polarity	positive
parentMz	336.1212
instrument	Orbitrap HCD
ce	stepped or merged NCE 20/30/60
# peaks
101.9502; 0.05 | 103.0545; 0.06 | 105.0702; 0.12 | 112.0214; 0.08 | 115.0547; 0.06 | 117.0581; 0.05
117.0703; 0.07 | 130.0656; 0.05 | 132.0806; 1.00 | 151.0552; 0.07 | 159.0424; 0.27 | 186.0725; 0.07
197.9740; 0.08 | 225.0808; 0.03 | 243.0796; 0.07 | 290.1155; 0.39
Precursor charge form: [M+H]+. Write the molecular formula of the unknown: C18H16F3NO2. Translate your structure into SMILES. O=C(C(O)c1cccc(C(F)(F)F)c1)N1CCc2ccccc2C1.
